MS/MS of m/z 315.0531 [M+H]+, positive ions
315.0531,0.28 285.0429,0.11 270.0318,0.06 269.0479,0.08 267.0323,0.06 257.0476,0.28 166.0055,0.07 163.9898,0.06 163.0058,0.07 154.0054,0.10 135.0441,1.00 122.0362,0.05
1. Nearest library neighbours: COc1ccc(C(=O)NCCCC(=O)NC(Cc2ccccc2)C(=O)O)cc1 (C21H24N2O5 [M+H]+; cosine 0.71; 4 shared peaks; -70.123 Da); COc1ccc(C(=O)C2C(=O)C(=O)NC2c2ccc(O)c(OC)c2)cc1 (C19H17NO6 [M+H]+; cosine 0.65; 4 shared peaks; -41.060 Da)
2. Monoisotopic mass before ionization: 314.0458
3. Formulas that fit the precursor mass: C16H11ClN2O3 (0.0 ppm), C15H11N2O4P (+0.6 ppm), C10H16Cl2F4O2 (-1.7 ppm), C8H15ClN4O5S (+2.1 ppm); 38 CHNOPSFCl formulas within 5 ppm
4. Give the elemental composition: C16H11ClN2O3
5. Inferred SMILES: O=c1[nH]c(Cc2cccc3c2OCO3)nc2cc(Cl)ccc12
6. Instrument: Orbitrap ID-X
7. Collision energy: 45% (normalized)
